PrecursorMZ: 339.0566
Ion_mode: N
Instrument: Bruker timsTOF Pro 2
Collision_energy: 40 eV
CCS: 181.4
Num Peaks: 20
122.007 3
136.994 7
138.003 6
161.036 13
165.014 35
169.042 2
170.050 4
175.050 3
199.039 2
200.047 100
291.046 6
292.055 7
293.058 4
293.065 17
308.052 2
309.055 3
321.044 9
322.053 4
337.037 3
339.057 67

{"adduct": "[M-H]-", "candidate_formulas": "C18H13ClF4 (-0.9 ppm), C8H20Cl2FN4O3P (+1.4 ppm), C16H12N4O3S (+2.5 ppm), C11H18ClF4O3P (+6.0 ppm); 115 CHNOPSFCl formulas within 10 ppm", "formula": "C16H12N4O3S", "fragments": "322.053 C16H10N4O2S-; 321.044 C16H9N4O2S-; 292.055 C16H10N3OS-; 165.014 C7H5N2OS-; 161.036 C8H5N2O2-", "smiles": "Cc1cc2c(=O)[nH]c(Cc3c[nH]c4ccc([N+](=O)[O-])cc34)nc2s1"}
